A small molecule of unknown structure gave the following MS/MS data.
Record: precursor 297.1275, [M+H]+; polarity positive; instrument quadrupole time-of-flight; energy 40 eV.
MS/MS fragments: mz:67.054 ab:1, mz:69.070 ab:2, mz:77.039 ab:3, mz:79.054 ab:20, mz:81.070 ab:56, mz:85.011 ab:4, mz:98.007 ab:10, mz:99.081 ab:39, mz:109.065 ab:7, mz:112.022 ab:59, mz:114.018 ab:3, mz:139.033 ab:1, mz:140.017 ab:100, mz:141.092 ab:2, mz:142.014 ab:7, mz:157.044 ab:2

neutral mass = 296.1195
formula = C14H20N2O3S
rdbe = 6
smiles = C1(C(C)(CC(=O)OC)NC(=O)CCc2cscn2)CC1
